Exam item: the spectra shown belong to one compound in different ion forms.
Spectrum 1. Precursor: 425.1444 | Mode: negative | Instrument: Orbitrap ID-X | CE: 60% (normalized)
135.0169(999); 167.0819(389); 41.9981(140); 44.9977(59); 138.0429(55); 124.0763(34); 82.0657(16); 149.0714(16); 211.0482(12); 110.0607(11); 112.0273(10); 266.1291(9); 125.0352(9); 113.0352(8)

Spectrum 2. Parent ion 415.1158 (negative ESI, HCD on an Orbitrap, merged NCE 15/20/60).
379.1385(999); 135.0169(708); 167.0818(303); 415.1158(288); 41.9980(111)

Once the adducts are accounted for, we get 380.1462 from 425.1444 as [M+HCOO]-, 380.1464 from 415.1158 as [M+Cl]-.
1. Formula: C18H19F3N4O2
2. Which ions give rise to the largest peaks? from the [M+Cl]- precursor, 379.1385 C18H18F3N4O2-; 167.0818 C8H11N2O2-; 135.0169 C4H2F3N2-; 41.9980 CNO-
3. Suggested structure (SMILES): CNC(=O)C1(NC(=O)c2cccc(-n3nccc3C(F)(F)F)c2)CCCC1
